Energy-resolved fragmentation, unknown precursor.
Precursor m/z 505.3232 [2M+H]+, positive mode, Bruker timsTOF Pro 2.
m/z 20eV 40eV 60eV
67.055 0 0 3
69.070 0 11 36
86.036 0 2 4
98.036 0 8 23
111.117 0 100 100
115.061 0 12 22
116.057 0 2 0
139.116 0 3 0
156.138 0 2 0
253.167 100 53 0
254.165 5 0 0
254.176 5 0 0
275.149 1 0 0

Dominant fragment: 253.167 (C12H21N4O2+) at low energy, 111.117 (C8H15+) at high energy.
FORMULA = C12H20N4O2
SMILES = CC1(C(=O)NCc2nnc(N)o2)CCCCCC1
